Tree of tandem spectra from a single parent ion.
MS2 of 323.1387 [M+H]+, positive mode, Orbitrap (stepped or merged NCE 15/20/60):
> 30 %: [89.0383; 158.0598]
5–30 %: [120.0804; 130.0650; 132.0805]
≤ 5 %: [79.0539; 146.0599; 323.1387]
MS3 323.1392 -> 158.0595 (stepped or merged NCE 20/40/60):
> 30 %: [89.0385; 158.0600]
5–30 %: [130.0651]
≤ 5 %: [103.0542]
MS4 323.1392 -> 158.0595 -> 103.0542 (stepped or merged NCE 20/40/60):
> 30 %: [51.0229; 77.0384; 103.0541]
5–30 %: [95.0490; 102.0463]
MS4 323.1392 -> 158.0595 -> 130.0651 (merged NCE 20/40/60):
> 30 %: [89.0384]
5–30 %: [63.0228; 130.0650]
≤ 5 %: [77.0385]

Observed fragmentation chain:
C19H19N2O3+ -(C9H11NO2)-> C10H8NO+ -(C2HNO)-> C8H7+
C19H19N2O3+ -(C9H11NO2)-> C10H8NO+ -(CO)-> C9H8N+
{"formula": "C19H18N2O3", "name": "EiM08-36801", "smiles": "Cn1c(C(=O)NC(Cc2ccccc2)C(=O)O)cc2ccccc21"}
